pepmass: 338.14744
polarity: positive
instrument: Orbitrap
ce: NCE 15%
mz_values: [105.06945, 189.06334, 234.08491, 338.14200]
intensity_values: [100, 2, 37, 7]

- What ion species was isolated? [M+H]+
- So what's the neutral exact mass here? 337.1402
- Formulas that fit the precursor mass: C17H18F3N3O (-0.1 ppm), C7H16F5N9O (+1.1 ppm), C15H23N5S2 (+2.0 ppm); 22 CHNOPSFCl formulas within 5 ppm
- Composition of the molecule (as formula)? C17H18F3N3O
- Which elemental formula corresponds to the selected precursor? C17H19F3N3O+
- Structure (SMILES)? CC(NC(=O)Cn1nc(C(F)(F)F)cc1C1CC1)c1ccccc1
